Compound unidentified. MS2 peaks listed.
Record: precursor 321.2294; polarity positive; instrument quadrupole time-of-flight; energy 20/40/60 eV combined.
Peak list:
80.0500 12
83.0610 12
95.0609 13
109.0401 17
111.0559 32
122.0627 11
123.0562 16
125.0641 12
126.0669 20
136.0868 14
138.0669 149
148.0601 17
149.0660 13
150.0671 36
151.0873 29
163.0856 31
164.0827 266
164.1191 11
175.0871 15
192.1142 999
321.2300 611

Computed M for [M+H]+: 321.2294 - 1.0073 = 320.2221
Even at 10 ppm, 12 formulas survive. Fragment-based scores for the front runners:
C17H28N4O2 +2.8 ppm, 94%
C12H29ClN8 +5.5 ppm, 87%
C10H25FN10O +7.6 ppm, 8%
m/z 126.0669: C5H8N3O+ (C17H28N4O2); unassigned (C12H29ClN8).
best_formula=C17H28N4O2 ppm_error=+2.8 rdbe=6
Main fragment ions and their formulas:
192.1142 C10H14N3O+, loss of C7H15NO
164.0827 C8H10N3O+, loss of C9H19NO
163.0856 C9H11N2O+, loss of C8H18N2O
150.0671 C7H8N3O+, loss of C10H21NO
138.0669 C6H8N3O+, loss of C11H21NO
111.0559 C5H7N2O+, loss of C12H22N2O
Possible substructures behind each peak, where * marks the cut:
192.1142 *C1CCCN(c2nccn(C)c2=O)C1
111.0559 *c1nccn(C)c1=O
So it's CC1CC(NC2CCCN(c3nccn(C)c3=O)C2)CC(C)O1, which fits C17H28N4O2.
